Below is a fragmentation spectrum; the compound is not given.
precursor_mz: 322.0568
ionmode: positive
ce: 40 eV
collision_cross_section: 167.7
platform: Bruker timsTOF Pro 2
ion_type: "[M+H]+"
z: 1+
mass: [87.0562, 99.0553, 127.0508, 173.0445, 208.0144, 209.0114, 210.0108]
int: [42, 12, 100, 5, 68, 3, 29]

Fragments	173.0445 C8H6F3N+; 127.0508 C5H7N2O2+; 99.0553 C4H7N2O+; 87.0562 C3H7N2O+
Formula	C12H11ClF3N3O2
Groups	amide; aniline nitrogen; urea; benzene ring; trifluoromethyl; aryl chloride
Smiles	O=C(CNc1ccc(Cl)c(C(F)(F)F)c1)N1CCNC1=O
